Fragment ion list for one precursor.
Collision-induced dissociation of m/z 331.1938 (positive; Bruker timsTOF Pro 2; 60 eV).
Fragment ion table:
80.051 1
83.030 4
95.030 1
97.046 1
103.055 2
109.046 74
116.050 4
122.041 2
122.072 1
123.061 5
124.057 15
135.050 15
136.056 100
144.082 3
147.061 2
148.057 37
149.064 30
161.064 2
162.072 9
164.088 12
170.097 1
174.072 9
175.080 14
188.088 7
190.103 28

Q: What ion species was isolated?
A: [M+H]+
Q: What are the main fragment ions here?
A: 190.103 C12H13FN+, 175.080 C11H10FN+, 149.064 C9H8FN+, 148.057 C9H7FN+, 136.056 C8H7FN+, 135.050 C8H6FN+, 124.057 C7H7FN+, 109.046 C7H6F+
Q: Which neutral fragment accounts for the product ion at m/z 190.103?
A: C6H11N3O
Q: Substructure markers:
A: 109.046 = fluorobenzyl
Q: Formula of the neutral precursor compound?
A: C18H23FN4O
Q: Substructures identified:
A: methoxy; aniline nitrogen; benzene ring; piperidine; pyrimidine; aryl fluoride
Q: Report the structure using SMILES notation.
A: COC1CCN(c2ccc(F)cc2CN(C)c2ncccn2)CC1
